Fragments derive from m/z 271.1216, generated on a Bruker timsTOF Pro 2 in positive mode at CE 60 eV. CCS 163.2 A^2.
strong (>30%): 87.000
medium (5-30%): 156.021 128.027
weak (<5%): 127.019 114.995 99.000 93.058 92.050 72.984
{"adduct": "[M+H]+", "formula": "C13H19ClN2O2", "name": "rac-(2R,4R)-1-[(5-chloro-6-methoxypyridin-3-yl)methyl]-2-methylpiperidin-4-ol", "smiles": "COc1ncc(CN2CCC(O)CC2C)cc1Cl"}
